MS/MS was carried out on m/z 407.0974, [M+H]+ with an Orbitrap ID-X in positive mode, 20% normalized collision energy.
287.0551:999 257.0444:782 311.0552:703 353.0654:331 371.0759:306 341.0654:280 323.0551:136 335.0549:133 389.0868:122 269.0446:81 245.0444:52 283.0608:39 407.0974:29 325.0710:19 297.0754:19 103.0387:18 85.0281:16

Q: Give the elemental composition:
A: C19H18O10
Q: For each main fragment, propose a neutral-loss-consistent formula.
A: 311.0552 C17H11O6+; 287.0551 C15H11O6+; 257.0444 C14H9O5+
Q: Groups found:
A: phenol; alcohol; benzene ring
Q: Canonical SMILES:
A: O=c1c2cc(O)ccc2oc2cc(O)c(C3OC(CO)C(O)C(O)C3O)c(O)c12
Q: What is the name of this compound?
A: Neolancerin
Q: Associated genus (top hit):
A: Hypericum
